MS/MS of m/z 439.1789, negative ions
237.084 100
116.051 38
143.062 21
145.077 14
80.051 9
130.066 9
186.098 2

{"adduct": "[M+HCOO]-", "formula": "C22H23FN4O2", "fragments": "237.084 C15H10FN2-; 145.077 C9H9N2-; 143.062 C9H7N2-", "smiles": "O=C(NCc1cn(-c2ccccc2)nc1-c1ccc(F)cc1)NC1CCCOC1", "instrument": "Bruker timsTOF Pro 2", "collision_energy": "60 eV", "ccs": "213.5"}
